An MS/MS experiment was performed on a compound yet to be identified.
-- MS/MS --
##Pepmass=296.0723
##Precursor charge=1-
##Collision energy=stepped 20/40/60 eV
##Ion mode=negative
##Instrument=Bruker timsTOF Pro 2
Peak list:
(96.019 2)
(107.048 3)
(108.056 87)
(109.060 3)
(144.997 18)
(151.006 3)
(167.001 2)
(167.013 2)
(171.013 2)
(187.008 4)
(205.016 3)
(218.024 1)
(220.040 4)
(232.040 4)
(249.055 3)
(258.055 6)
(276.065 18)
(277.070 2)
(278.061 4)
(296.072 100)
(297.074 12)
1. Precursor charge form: [M-H]-
2. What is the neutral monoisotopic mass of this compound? 297.0793
3. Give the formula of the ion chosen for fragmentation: C12H12ClFN5O-
4. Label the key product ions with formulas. 276.065 C12H11ClN5O-; 258.055 C12H9ClN5-; 249.055 C11H10ClN4O-; 187.008 C7H5ClFN2O-; 144.997 C5H3ClFN2-; 108.056 C5H6N3-
5. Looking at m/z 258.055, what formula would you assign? C12H9ClN5-
6. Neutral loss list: FH (hydrogen fluoride) to 276.065
7. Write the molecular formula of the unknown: C12H13ClFN5O
8. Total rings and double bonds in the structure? 8
9. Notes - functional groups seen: pyridine, aryl fluoride, aryl chloride
10. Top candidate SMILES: Fc1cc(Cl)cnc1NCC1CCC(c2ncn[nH]2)O1
